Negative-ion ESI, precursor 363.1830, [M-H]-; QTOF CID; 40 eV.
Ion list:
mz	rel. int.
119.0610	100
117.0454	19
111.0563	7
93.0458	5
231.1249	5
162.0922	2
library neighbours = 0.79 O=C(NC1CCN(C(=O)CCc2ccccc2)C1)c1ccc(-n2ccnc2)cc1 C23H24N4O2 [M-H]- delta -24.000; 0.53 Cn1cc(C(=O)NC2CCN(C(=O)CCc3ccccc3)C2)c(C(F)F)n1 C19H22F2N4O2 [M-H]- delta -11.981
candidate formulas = C18H33FO2S2 (-0.9 ppm), C21H24N4O2 (+1.0 ppm), C14H21FN10O (+5.2 ppm), C19H23F3N4 (+7.7 ppm); 49 CHNOPSFCl formulas within 10 ppm
formula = C21H24N4O2
smiles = c1cccc(CCC(=O)N2CCC(NC(=O)c3cncnc3C3CC3)C2)c1
